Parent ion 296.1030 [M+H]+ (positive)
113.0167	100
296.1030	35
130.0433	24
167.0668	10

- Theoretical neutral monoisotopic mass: 295.0955
- State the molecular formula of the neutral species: C14H15F2N3S
- What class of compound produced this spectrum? Benzenoids > Tetralins
- Structure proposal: NCc1c[nH]c(=S)n1C1CCc2c(F)cc(F)cc2C1
- What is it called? Nepicastat
- MS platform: Orbitrap ID-X
- Energy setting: NCE 20
